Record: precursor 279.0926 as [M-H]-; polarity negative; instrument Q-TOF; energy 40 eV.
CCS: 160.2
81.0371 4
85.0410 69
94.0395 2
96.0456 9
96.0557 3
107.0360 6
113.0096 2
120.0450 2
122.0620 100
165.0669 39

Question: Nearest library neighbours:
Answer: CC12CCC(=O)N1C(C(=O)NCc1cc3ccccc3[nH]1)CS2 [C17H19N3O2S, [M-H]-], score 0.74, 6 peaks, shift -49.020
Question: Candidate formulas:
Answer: C12H16N4O2S (+1.7 ppm), C9H15ClF2N6 (-5.7 ppm), C11H20O6S (+6.5 ppm); 28 CHNOPSFCl formulas within 10 ppm
Question: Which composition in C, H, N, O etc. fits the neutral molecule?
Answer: C12H16N4O2S
Question: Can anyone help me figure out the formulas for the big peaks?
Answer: 165.0669 C8H9N2O2-, 122.0620 C7H8NO-, 96.0557 C4H6N3-, 96.0456 C5H6NO-
Question: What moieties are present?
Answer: amide, lactam, thioether, pyrazole
Question: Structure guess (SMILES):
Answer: CC12CCC(=O)N1C(C(=O)NCc1cc[nH]n1)CS2
Question: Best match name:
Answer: 7a-methyl-5-oxo-N-[(1H-pyrazol-3-yl)methyl]-hexahydropyrrolo[2,1-b][1,3]thiazole-3-carboxamide
